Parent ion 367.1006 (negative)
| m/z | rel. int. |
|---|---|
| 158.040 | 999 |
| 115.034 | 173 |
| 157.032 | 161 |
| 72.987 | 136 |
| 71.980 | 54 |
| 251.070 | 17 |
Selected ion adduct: [M-H]-
What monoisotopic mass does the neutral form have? 368.1074
Molecular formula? C16H21ClN4O2S
Formula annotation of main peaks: 158.040 C5H8N3OS-
What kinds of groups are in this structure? amide; thioether; benzene ring; aryl chloride
Assigned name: N-(2-chlorophenyl)-2-[(5-hydroxy-4-propyl-4H-1,2,4-triazol-3-yl)sulfanyl]-3-methylbutanamide
Tentative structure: C(Sc1nnc(O)n1CCC)(C(=O)Nc1ccccc1Cl)C(C)C
Instrument: Bruker timsTOF Pro 2
CE: 40 eV
CCS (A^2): 184.0
